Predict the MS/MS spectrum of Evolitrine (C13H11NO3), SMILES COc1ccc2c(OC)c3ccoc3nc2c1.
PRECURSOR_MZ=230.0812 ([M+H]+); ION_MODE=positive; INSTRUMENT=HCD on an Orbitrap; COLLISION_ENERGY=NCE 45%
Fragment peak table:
230.0812 42 C13H12NO3+
215.0576 100 C12H9NO3+
187.0627 13 C11H9NO2+
186.0549 4 C11H8NO2+
159.0678 11
158.0600 3 C10H8NO+
